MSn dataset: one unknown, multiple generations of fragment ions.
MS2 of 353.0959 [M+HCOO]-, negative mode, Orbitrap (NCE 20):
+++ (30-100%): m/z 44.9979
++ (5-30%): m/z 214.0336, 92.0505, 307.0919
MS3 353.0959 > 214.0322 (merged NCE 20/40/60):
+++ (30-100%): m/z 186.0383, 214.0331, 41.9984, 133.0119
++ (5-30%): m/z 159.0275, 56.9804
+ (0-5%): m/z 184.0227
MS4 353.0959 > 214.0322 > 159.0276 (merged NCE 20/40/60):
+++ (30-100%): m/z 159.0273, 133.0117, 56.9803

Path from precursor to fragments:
C19H17N2O3S- -(C7H9NO2)-> C12H8NOS- -(C2HNO)-> C10H7S-
What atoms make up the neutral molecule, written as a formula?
C18H16N2OS
Structure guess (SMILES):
O=C(NCc1ccccc1-c1ccsc1)Nc1ccccc1
Name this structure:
1-phenyl-3-(2-(thiophen-3-yl)benzyl)urea
